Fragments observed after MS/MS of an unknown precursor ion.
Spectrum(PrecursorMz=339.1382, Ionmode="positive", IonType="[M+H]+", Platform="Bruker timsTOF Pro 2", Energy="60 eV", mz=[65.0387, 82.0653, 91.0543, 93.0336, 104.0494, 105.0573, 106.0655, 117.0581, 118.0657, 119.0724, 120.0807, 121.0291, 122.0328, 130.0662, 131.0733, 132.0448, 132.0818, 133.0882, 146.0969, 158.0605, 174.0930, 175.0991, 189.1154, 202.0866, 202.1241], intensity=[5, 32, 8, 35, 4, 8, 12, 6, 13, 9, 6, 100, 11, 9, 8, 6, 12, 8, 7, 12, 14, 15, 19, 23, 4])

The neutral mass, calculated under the [M+H]+ assumption, is 339.1382 - 1.0073 = 338.1309 Da.
Accurate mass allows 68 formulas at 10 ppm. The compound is C16H22N2O4S (+2.6 ppm, 7 rings plus double bonds).
With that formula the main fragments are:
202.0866 C12H12NO2+, loss of C4H11NO2S
189.1154 C12H15NO+, loss of C4H8NO3S
175.0991 C11H13NO+, loss of C5H10NO3S
174.0930 C11H12NO+, loss of C5H11NO3S
158.0605 C10H8NO+, loss of C6H15NO3S
132.0818 C9H10N+, loss of C7H13NO4S
118.0657 C8H8N+, loss of C8H15NO4S
106.0655 C7H8N+, loss of C9H15NO4S
82.0653 C5H8N+, loss of C11H15NO4S
Matched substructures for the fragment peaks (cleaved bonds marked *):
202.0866 *C(=O)c1ccc(N2CCCCC2=O)cc1
175.0991 *c1ccc(N2CCCCC2=O)cc1
174.0930 *c1ccc(N2CCCCC2=O)cc1
With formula C16H22N2O4S, the structure that explains the spectrum is CCS(=O)(=O)CCNC(=O)c1ccc(N2CCCCC2=O)cc1.
